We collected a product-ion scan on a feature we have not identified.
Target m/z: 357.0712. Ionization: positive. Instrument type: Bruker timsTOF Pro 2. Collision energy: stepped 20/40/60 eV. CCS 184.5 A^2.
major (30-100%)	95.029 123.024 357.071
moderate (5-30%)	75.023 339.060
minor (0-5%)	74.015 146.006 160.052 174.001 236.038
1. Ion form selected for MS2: [M+H]+
2. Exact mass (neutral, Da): 356.0631
3. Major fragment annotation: 339.060 C18H12FN2O2S+; 123.024 C7H4FO+; 95.029 C6H4F+; 75.023 C6H3+; 74.015 C6H2+
4. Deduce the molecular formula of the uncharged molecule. C18H13FN2O3S
5. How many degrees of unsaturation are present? 13
6. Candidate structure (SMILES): O=C(Nc1nc(-c2ccc3c(c2)OCCO3)cs1)c1ccc(F)cc1
